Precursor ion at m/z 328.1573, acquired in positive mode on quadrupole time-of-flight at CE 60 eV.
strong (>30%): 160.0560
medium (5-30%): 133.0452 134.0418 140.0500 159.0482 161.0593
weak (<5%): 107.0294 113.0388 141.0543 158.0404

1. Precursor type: [M+H]+
2. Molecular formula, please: C17H18FN5O
3. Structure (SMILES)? Fc1cc(CN2CCCC(c3nc(=O)[nH][nH]3)C2)c2ncccc2c1
